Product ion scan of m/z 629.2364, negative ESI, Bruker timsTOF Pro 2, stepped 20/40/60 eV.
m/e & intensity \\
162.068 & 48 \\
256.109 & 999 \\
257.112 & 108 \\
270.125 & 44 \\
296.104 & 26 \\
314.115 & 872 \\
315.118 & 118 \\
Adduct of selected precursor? [2M-H]-
MONOISOTOPIC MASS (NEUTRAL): 315.1219
Give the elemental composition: C16H17N3O4
Label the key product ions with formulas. 314.115 C16H16N3O4-, 270.125 C15H16N3O2-, 256.109 C14H14N3O2-, 162.068 C8H8N3O-
Moieties: carboxylic acid, amide, benzene ring, pyrazole
What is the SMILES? C(Oc1cccc(C(=O)Nc2[nH]nc(C3CC3)c2C)c1)C(=O)O
